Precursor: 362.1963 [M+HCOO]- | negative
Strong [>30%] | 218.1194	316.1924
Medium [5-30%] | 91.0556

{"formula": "C19H27NO3", "neutral_losses": "CH2O2 (formic acid from the adduct) to 316.1924", "groups": "amide, alcohol, benzene ring", "smiles": "O=C(CC1(O)CCCCC1)NC1(c2ccccc2)CCOCC1", "instrument": "Bruker timsTOF Pro 2", "collision_energy": "stepped 20/40/60 eV", "ccs": "185.7"}
